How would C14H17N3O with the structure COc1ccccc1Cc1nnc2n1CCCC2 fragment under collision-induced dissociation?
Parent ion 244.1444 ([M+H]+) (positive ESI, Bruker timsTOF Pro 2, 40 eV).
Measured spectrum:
[212.119,100] = C13H14N3+
[228.114,27] = C13H14N3O+
[229.121,18] = C13H15N3O+
[136.088,15] = C7H10N3+
[244.145,13] = C14H18N3O+
[91.055,12] = C7H7+
[121.066,5] = C8H9O+
[200.119,5] = C12H14N3+
[214.099,3] = C12H12N3O+
[134.072,3] = C7H8N3+
[210.103,2] = C13H12N3+
[187.075,2] = C10H9N3O+
[200.083,2] = C11H10N3O+
[110.072,2] = C5H8N3+
